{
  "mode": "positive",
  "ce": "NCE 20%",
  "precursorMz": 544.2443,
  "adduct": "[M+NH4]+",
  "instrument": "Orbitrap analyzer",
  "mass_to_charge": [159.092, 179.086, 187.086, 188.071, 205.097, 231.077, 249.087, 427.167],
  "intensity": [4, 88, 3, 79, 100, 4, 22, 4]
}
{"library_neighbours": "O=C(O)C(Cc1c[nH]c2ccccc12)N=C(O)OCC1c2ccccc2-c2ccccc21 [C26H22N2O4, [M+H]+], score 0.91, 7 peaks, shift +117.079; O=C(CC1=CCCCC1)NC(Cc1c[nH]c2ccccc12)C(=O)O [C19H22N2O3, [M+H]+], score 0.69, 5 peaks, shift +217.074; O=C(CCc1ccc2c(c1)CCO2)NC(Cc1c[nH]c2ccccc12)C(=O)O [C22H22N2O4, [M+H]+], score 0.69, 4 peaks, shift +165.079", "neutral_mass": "526.2104", "candidate_formulas": "C31H30N2O6 (+0.2 ppm), C18H35ClF4N6O3S (-2.1 ppm), C14H39N8O7PS2 (-3.0 ppm), C20H29F2N10O3P (-4.8 ppm); 205 CHNOPSFCl formulas within 5 ppm", "formula": "C31H30N2O6", "smiles": "CC(C)(C)OC(=O)n1cc(CC(NC(=O)OCC2c3ccccc3-c3ccccc32)C(=O)O)c2ccccc21", "name": "Fmoc-D-Trp(Boc)-OH"}
